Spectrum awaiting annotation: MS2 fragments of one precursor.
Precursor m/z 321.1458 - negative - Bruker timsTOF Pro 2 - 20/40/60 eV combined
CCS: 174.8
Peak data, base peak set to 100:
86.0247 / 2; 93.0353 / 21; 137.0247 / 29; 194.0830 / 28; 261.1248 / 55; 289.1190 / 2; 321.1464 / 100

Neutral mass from [M-H]-: 321.1458 + 1.0073 = 322.1531 Da.
The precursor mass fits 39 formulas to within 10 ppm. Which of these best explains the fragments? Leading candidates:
C16H22N2O5 +0.6 ppm, 100%
C9H22N8O3S -1.5 ppm, 100%
C10H23N6O4P +3.8 ppm, 100%
C9H19FN8O4 +5.4 ppm, 100%
C12H18N8O3 +9.0 ppm, 100%
No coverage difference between C16H22N2O5 and C12H18N8O3 was observed; formula = C16H22N2O5 (+0.6 ppm, RDBE 7).
Consistent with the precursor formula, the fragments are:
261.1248 C14H17N2O3-, loss of acetic acid (C2H4O2)
194.0830 C10H12NO3-, loss of C6H9NO2
93.0353 C6H5O-, loss of C10H16N2O4
Fragment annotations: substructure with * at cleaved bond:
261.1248 *N(C)CC1CN(C(=O)c2ccccc2OC)CCO1
194.0830 *OCCN(*)C(=O)c1ccccc1OC
93.0353 *Oc1ccccc1*
It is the C16H22N2O5 compound drawn as COc1ccccc1C(=O)N1CCOC(CN(C)CC(=O)O)C1.
